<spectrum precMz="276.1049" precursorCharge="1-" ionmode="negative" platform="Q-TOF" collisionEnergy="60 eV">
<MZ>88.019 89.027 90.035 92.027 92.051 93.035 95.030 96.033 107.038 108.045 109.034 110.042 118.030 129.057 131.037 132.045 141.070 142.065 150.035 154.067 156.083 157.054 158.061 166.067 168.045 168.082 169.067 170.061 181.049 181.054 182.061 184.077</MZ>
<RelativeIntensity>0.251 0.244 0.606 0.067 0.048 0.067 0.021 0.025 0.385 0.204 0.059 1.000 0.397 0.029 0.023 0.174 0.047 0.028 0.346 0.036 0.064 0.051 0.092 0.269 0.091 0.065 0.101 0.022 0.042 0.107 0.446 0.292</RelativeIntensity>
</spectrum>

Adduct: [M-H]-
Formula: C15H16FNO3
Smiles: C1C=C(CC(=O)Nc2cc(C(=O)O)ccc2F)CCC1
